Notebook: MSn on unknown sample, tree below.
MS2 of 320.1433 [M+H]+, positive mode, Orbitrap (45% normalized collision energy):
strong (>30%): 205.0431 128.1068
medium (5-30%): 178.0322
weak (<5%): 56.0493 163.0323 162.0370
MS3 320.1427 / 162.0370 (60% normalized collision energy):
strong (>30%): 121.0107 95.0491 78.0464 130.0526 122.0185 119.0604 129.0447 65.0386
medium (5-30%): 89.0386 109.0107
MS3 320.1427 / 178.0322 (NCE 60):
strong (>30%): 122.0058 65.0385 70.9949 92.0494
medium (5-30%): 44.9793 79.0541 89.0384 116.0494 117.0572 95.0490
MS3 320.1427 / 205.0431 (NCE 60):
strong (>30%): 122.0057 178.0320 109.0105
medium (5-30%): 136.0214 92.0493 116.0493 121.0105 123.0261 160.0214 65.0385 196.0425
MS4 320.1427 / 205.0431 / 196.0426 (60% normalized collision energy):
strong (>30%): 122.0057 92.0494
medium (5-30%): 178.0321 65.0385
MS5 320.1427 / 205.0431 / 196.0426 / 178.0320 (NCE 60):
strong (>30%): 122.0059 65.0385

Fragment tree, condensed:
C16H22N3O2S+, minus C6H13NO gives C10H9N2OS+
Q: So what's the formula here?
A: C16H21N3O2S
Q: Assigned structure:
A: CC1OCCN(Cc2nc3sc4c(c3c(=O)[nH]2)CCC4)C1C
